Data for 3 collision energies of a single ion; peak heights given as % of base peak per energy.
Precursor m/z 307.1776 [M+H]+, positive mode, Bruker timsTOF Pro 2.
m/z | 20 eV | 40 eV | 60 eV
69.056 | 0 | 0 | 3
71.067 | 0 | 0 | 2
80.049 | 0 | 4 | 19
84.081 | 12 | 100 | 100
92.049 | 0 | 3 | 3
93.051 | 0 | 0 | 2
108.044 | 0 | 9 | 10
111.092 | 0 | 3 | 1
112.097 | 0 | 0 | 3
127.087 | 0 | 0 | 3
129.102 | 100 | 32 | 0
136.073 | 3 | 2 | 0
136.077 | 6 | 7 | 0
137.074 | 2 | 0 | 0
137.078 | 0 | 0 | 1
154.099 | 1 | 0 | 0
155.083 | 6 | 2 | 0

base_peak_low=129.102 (C6H13N2O+); base_peak_high=84.081 (C5H10N+)
Q: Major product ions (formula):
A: 129.102 C6H13N2O+, 108.044 C6H6NO+, 84.081 C5H10N+, 80.049 C5H6N+
Q: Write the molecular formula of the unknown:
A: C15H22N4O3
Q: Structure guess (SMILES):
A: CCOc1ncccc1CNC(=O)NC1CCCCNC1=O
Q: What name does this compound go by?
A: 3-[(2-ethoxypyridin-3-yl)methyl]-1-(2-oxoazepan-3-yl)urea
